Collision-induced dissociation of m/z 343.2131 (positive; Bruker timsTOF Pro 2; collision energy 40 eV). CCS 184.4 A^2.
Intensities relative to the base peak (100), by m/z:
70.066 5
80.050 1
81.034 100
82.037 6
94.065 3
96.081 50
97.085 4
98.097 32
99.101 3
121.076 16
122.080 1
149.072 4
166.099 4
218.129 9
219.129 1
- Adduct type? [M+H]+
- What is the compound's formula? C19H26N4O2
- Substructures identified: amide; tertiary amine; aniline nitrogen; pyridine; piperidine; furan
- Candidate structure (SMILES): CN1CCC(N(Cc2ccco2)C(=O)c2cc(N(C)C)ccn2)CC1
- Proper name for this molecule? 4-(dimethylamino)-N-[(furan-2-yl)methyl]-N-(1-methylpiperidin-4-yl)pyridine-2-carboxamide
